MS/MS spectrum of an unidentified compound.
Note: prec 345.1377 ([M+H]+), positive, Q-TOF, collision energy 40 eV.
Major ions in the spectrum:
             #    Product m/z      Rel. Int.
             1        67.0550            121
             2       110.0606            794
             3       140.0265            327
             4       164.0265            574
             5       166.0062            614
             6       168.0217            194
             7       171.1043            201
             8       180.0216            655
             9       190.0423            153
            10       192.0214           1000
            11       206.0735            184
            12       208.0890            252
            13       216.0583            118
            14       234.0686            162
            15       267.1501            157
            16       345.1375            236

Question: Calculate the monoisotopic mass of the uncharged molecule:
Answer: 344.1292
Question: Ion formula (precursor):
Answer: C19H22ClN2O2+
Question: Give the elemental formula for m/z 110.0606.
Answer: C6H8NO+
Question: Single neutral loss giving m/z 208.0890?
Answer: C7H7NO2
Question: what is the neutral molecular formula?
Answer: C19H21ClN2O2
Question: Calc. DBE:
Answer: 10
Question: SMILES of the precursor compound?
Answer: Cc1noc(C)c1CC(=O)N1CC2(CCCC2)c2cccc(Cl)c21
